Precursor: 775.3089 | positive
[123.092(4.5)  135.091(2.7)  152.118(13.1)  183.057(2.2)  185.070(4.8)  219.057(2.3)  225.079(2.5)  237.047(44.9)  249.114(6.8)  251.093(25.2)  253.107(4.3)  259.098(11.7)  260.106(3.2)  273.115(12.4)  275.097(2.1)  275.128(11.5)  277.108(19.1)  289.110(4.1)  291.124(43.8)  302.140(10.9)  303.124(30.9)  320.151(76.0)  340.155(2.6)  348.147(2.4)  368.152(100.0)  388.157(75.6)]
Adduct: [2M+H]+
Formula: C19H19F2N5O2
Fragments: 388.157 C19H20F2N5O2+; 368.152 C19H19FN5O2+; 320.151 C18H18N5O+
Rdbe: 12
Smiles: Cn1cc(C2CCN(C(=O)c3c[nH]nc3-c3cccc(OC(F)F)c3)C2)cn1
Name: 4-(1-{3-[3-(difluoromethoxy)phenyl]-1H-pyrazole-4-carbonyl}pyrrolidin-3-yl)-1-methyl-1H-pyrazole
Instrument: Bruker timsTOF Pro 2
Collision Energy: 60 eV
Ccs: 263.6
